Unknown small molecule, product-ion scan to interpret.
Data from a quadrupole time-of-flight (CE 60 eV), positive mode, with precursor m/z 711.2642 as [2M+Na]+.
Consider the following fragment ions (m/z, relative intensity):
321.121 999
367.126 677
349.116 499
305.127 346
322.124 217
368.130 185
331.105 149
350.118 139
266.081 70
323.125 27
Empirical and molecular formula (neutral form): C18H20N2O5. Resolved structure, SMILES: OC(C)(CNC(=O)CNC(=O)Cc1cccc2ccccc12)C(=O)O.
